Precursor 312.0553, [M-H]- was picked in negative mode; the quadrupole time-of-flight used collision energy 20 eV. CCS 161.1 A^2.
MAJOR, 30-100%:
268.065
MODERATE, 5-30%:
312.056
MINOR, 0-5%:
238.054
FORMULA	C13H15NO6S
FRAGMENTS	268.065 C12H14NO4S-
SMILES	O=C(O)C1CCCN(S(=O)(=O)c2cccc3c2OCO3)C1
NAME	1-(1,3-dioxaindane-4-sulfonyl)piperidine-3-carboxylic acid
